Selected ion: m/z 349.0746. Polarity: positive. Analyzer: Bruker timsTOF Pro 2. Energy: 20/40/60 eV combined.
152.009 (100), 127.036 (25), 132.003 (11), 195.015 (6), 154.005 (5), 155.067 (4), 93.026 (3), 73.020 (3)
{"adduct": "[M+H]+", "candidate_formulas": "C13H12F4N4OS (+1.5 ppm), C11H17F4N2O2PS (-3.2 ppm), C15H13ClF4N2O (+5.9 ppm); 120 CHNOPSFCl formulas within 10 ppm", "formula": "C13H12F4N4OS", "fragments": "195.015 C4H5F2N4OS+, 155.067 C9H9F2+, 152.009 C3H4F2N3S+, 132.003 C3H3FN3S+, 127.036 C7H5F2+", "smiles": "CCC(NC(=O)Nc1nnc(C(F)F)s1)c1cc(F)ccc1F", "name": "3-[5-(difluoromethyl)-1,3,4-thiadiazol-2-yl]-1-[1-(2,5-difluorophenyl)propyl]urea"}
